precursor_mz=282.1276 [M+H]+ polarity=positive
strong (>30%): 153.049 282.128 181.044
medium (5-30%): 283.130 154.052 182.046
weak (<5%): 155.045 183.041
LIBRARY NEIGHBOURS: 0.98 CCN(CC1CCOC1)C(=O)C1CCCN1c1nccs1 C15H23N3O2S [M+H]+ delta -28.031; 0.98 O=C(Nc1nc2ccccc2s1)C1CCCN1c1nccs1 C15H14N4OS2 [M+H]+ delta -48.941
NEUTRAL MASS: 281.1198
FORMULA: C13H19N3O2S
FRAGMENTS: 181.044 C8H9N2OS+; 153.049 C7H9N2S+
SMILES: O=C(NC1CCOCC1)C1CCCN1c1nccs1
INSTRUMENT: Bruker timsTOF Pro 2
COLLISION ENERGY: 20 eV
CCS: 165.5
